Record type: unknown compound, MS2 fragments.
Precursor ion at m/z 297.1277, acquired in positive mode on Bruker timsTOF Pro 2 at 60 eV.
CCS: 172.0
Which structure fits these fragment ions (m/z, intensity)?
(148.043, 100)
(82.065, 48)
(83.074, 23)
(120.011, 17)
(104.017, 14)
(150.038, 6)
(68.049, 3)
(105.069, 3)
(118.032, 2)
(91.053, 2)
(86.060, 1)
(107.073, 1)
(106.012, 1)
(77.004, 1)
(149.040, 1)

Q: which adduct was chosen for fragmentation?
[M+H]+
Anyone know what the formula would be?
C14H20N2O3S
Structure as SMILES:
C(=O)(CN1CCS(=O)(=O)CC1)Nc1c(C)cccc1C
